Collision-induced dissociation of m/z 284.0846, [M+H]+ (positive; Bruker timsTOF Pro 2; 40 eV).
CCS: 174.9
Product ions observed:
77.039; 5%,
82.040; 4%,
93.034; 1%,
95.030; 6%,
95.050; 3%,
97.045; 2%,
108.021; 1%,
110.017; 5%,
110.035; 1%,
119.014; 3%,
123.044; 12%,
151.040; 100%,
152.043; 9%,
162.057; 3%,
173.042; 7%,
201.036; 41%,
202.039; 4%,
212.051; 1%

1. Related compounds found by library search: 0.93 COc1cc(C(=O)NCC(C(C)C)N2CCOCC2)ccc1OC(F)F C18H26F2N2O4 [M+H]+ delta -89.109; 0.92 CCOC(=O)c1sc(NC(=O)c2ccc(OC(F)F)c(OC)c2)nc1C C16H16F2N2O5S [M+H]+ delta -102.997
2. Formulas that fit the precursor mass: C12H11F2N3O3 (+1.7 ppm), C7H12ClF2N7O (+4.7 ppm), C15H10FN3O2 (+5.7 ppm); 32 CHNOPSFCl formulas within 10 ppm
3. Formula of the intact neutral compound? C12H11F2N3O3
4. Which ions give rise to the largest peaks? 201.036 C9H7F2O3+, 173.042 C8H7F2O2+, 151.040 C8H7O3+, 123.044 C7H7O2+, 82.040 C3H4N3+, 77.039 C6H5+
5. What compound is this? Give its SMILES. c1c(C(=O)Nc2cn[nH]c2)ccc(OC(F)F)c1OC
